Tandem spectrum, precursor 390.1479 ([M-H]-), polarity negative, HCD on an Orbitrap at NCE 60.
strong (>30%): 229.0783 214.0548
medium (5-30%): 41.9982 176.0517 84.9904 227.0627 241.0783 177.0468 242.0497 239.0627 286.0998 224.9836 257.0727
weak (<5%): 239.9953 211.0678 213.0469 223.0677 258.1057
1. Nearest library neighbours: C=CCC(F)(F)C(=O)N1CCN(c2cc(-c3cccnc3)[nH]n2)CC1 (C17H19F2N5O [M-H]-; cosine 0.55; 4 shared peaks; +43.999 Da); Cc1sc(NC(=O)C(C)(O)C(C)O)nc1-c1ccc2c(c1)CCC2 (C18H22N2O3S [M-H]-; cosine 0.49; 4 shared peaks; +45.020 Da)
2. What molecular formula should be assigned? C19H22FN3O5
3. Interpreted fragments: 242.0497 C13H7FN2O2-, 241.0783 C14H10FN2O-, 229.0783 C13H10FN2O-, 227.0627 C13H8FN2O-, 214.0548 C12H7FN2O-, 177.0468 C9H6FN2O-, 176.0517 C10H7FNO-, 41.9982 CNO-
4. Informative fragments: 41.9982 = cyanate
5. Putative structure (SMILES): CCOC(=O)N1CCC(Nc2c(C(=O)OC)c(=O)[nH]c3ccc(F)cc23)CC1
6. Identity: METHYL 4-{[1-(ETHOXYCARBONYL)PIPERIDIN-4-YL]AMINO}-6-FLUORO-2-OXO-1,2-DIHYDROQUINOLINE-3-CARBOXYLATE
